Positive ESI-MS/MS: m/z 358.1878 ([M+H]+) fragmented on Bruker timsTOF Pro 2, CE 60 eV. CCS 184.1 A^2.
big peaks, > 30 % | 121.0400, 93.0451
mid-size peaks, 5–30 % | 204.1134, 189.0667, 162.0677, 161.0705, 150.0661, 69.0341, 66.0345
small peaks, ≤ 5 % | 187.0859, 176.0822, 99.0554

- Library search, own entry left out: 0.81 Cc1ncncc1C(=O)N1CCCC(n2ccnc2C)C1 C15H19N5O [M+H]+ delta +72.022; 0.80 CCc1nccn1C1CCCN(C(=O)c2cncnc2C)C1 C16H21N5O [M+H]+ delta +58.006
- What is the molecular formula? C18H23N5O3
- Fragment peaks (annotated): 121.0400 C6H5N2O+; 93.0451 C5H5N2+; 69.0341 C4H5O+
- Sum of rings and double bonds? 10
- SMILES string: O=C(Nc1cc(C(=O)N2CCCC(N3CCNC3=O)C2)ccn1)C1CC1
